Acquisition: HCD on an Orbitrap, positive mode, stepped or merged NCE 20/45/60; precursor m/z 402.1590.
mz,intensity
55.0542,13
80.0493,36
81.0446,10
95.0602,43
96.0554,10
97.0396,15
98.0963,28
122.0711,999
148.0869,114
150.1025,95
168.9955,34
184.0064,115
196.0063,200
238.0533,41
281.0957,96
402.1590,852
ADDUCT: [M+H]+
FORMULA: C19H23N5O3S
SMILES: C(CCCN1CCN(c2ncccn2)CC1)N1C(=O)c2ccccc2S1(=O)=O
NAME: Ipsapirone
